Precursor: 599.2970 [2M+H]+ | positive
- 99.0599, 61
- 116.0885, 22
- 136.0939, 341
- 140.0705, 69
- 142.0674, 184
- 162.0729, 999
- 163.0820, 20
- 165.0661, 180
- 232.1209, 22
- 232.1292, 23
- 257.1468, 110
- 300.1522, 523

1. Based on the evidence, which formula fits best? C14H19F2N3O2
2. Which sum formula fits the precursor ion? C28H39F4N6O4+
3. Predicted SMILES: Cc1noc(C2CC2)c1NC(=O)N1CCCC(F)(F)CC1
4. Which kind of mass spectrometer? Bruker timsTOF Pro 2
5. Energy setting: 40 eV
6. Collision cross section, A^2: 239.1
